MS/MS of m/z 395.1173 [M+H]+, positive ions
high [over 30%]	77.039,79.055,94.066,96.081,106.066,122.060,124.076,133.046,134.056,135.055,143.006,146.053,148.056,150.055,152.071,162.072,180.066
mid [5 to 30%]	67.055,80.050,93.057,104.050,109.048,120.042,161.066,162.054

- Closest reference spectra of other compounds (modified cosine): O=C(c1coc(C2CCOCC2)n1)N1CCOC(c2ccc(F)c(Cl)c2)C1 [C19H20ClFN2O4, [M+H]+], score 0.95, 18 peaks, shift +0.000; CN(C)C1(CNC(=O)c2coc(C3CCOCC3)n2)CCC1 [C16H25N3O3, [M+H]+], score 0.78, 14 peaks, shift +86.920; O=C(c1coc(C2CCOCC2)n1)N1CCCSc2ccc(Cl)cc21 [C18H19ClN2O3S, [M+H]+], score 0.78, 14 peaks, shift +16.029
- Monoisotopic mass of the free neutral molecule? 394.1096
- Composition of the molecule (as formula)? C19H20ClFN2O4
- Anything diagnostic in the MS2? 77.039 = phenyl
- Give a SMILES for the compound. O=C(c1coc(C2CCOCC2)n1)N1CCOC(c2ccc(F)cc2Cl)C1
- Instrument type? Bruker timsTOF Pro 2
- CE: 60 eV
- Collision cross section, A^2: 193.9
